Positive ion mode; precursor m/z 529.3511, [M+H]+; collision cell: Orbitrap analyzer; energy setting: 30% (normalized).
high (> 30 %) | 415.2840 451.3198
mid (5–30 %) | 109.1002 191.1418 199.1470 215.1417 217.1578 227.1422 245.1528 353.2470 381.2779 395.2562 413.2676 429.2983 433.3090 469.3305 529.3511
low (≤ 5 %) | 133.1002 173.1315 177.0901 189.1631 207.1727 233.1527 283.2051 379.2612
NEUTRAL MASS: 528.3451
CANDIDATE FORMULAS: C21H41F5N10 (+0.5 ppm), C32H48O6 (-2.4 ppm), C19H46FN10O4P (+2.5 ppm), C27H51F3O4S (-4.1 ppm), C33H44N4O2 (-4.9 ppm); 65 CHNOPSFCl formulas within 5 ppm
FORMULA: C32H48O6
RDBE: 9
CLASS: Lipids and lipid-like molecules > Prenol lipids
GROUPS: ester; ketone; alcohol; epoxide; steroid-type tetracycle
NAME: Alisol C monoacetate
SMILES: C(CC(C)C1=C2CC(O)C3C4(C)CCC(=O)C(C)(C)C4CCC3(C)C2(C)CC1=O)(OC(C)=O)C1OC1(C)C
REPORTED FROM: Alisma plantago-aquatica
